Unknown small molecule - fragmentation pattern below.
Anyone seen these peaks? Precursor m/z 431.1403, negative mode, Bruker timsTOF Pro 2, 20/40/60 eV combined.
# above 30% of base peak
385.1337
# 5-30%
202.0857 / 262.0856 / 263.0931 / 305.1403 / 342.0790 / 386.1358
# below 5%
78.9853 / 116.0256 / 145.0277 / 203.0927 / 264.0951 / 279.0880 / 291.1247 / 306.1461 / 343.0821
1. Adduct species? [M+HCOO]-
2. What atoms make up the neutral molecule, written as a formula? C19H22N4O3S
3. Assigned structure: CC(C)c1noc(-c2ccnc(NCc3cccc(CS(C)(=O)=O)c3)c2)n1
